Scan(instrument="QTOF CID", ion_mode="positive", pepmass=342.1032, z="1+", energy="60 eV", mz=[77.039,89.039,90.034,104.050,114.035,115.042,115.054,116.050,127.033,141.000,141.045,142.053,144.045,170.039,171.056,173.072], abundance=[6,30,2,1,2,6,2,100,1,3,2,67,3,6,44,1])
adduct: [M+H]+
formula: C16H15N5O2S
smiles: CCCc1nnc(NC(=O)c2nn(-c3ccccc3)ccc2=O)s1
